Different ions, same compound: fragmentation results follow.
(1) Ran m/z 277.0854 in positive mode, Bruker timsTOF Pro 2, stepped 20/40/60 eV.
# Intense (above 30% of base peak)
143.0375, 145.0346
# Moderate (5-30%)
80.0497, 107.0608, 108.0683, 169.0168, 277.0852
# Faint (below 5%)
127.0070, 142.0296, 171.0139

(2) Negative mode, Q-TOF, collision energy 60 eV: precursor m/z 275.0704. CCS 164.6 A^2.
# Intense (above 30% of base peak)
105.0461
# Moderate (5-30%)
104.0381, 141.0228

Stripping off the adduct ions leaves 276.0781 from 277.0854 as [M+H]+, 276.0777 from 275.0704 as [M-H]-.
{"formula": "C13H13ClN4O", "fragments": "from the [M+H]+ precursor, 169.0168 C7H6ClN2O+; 143.0375 C6H8ClN2+; 108.0683 C6H8N2+; 107.0608 C6H7N2+; 80.0497 C5H6N+", "smiles": "Cc1nccc(NC(=O)NCc2ccncc2)c1Cl"}
